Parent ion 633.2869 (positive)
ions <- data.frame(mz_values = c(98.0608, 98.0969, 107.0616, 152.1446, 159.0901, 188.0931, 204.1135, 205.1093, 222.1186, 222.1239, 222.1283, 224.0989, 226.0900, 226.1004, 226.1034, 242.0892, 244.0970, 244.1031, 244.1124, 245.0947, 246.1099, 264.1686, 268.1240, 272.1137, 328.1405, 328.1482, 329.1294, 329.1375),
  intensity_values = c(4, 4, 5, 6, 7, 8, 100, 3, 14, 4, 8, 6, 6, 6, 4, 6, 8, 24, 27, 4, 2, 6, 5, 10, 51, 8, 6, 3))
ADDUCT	[2M+Na]+
NEUTRAL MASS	305.1488
FORMULA	C14H19N5O3
FRAGMENTS	272.1137 C13H14N5O2+; 204.1135 C11H14N3O+; 188.0931 C9H10N5+
SMILES	Cc1noc(C2CC(O)CN2Cc2nc(O)cc(CC)n2)n1
INSTRUMENT	Bruker timsTOF Pro 2
COLLISION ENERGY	60 eV
CCS	249.3
